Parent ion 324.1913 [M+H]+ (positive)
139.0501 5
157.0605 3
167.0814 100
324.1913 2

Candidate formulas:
C14H27F2N3OS (-0.8 ppm), C16H25N3O4 (-1.5 ppm), C10H26N7O3P (+1.7 ppm), C17H26FN3S (+2.7 ppm), C15H28F2NO2P (+4.5 ppm); 10 CHNOPSFCl formulas within 5 ppm
Best-fit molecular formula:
C16H25N3O4
Which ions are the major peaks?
167.0814 C8H11N2O2+, 139.0501 C6H7N2O2+
Annotated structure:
CCOC(=O)C1CCN(C(=O)c2cn(CC)nc2OCC)CC1
MS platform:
Orbitrap ID-X
Collision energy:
NCE 30%
